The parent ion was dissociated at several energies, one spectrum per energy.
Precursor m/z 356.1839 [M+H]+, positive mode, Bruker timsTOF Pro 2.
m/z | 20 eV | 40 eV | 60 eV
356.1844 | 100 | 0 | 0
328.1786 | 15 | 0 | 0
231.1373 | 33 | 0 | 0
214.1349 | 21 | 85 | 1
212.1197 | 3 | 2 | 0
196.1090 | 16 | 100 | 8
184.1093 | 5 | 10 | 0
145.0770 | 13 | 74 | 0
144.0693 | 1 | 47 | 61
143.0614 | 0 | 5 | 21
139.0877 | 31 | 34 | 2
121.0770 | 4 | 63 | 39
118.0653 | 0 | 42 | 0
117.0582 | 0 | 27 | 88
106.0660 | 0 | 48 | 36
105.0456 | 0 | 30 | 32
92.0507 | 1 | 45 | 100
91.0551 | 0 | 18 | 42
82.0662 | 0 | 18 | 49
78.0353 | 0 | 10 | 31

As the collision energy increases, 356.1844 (C17H22N7O2+) gives way to 92.0507 (C6H6N+) as the dominant ion.
Which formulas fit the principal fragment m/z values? 196.1090 C9H14N3O2+, 184.1093 C8H14N3O2+, 139.0877 C7H11N2O+, 121.0770 C7H9N2+, 105.0456 C6H5N2+, 92.0507 C6H6N+, 82.0662 C5H8N+, 78.0353 C5H4N+. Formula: C17H21N7O2. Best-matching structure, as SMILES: Cn1cc(OC2CN(Cc3cn(Cc4cccnc4)nn3)CC2O)cn1.
